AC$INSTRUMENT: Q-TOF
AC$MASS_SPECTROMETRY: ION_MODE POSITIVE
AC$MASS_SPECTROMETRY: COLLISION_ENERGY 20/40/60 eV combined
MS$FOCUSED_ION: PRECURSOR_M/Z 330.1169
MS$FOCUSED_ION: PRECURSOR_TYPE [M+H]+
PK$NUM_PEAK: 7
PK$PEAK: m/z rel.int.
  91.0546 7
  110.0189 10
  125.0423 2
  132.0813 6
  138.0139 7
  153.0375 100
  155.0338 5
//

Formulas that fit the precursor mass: C11H25ClN3O2PS (+0.8 ppm), C18H19NO3S (+3.2 ppm), C12H20N5O2PS (+6.4 ppm), C11H20FNO9 (-7.9 ppm), C14H23Cl2F2NO (-8.7 ppm); 54 CHNOPSFCl formulas within 10 ppm
Neutral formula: C18H19NO3S
Diagnostic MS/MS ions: 91.0546 = benzyl/tropylium
Structure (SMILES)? C1CC(C(=O)O)c2ccccc2N1C(=O)c1cc(C)c(CC)s1
